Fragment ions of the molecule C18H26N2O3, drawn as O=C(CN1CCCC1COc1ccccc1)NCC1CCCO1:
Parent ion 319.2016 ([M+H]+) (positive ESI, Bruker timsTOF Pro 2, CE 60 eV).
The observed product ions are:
| m/e | RelativeIntensity (%) | ion |
| ----- | ----- | ----- |
| 68.050 | 17 | C4H6N+ |
| 69.058 | 16 | C4H7N+ |
| 77.039 | 77 | C6H5+ |
| 79.054 | 63 | C6H7+ |
| 80.050 | 4 | C5H6N+ |
| 81.057 | 8 | C5H7N+ |
| 82.065 | 27 | C5H8N+ |
| 83.073 | 4 | C5H9N+ |
| 84.081 | 26 | C5H10N+ |
| 91.055 | 14 | C7H7+ |
| 94.066 | 5 | C6H8N+ |
| 96.081 | 100 | C6H10N+ |
| 97.089 | 61 | C6H11N+ |
| 102.035 | 10 |  |
| 103.055 | 5 | C8H7+ |
| 105.070 | 14 | C8H9+ |
| 107.050 | 41 | C7H7O+ |
| 118.066 | 6 | C8H8N+ |
| 131.050 | 4 | C9H7O+ |
| 190.123 | 32 | C12H16NO+ |
CCS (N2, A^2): 181.2
